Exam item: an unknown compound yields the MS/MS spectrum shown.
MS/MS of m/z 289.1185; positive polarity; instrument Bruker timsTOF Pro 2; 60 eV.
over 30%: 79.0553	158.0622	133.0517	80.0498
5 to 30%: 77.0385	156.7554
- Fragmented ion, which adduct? [M+H]+
- Give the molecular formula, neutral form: C15H16N2O4
- Structure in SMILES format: N(C(=O)C1(C#N)CCOCC1)c1cc(C(=O)O)ccc1C
